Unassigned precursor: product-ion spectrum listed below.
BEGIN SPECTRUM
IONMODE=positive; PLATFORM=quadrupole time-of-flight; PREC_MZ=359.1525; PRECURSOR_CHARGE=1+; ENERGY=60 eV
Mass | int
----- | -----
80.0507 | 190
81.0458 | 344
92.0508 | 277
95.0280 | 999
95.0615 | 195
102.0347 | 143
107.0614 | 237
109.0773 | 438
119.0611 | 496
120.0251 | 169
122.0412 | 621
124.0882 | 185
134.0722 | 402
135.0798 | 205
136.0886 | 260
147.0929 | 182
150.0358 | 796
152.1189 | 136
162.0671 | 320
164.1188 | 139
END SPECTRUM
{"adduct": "[M+H]+", "neutral_mass": "358.1441", "fragments": "150.0358 C8H5FNO+; 122.0412 C7H5FN+; 120.0251 C7H3FN+", "formula": "C18H19FN4O3", "rdbe": "11", "smiles": "CCn1nccc1C1OCCC1NC(=O)Cc1noc2ccc(F)cc12"}
